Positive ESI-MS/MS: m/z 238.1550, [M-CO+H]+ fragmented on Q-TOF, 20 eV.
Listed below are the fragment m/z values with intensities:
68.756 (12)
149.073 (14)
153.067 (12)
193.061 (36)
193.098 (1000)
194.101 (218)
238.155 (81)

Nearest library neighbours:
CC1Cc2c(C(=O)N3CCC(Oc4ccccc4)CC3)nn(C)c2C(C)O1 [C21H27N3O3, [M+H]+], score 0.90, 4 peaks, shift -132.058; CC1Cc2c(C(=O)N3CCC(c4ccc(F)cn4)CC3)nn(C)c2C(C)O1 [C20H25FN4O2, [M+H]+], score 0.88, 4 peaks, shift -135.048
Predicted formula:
C13H19N3O3
Connectivity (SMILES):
CC1Cc2c(C(=O)NC3COC3)nn(C)c2C(C)O1
Identified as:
rac-(5R,7S)-1,5,7-trimethyl-N-(oxetan-3-yl)-1H,4H,5H,7H-pyrano[3,4-c]pyrazole-3-carboxamide
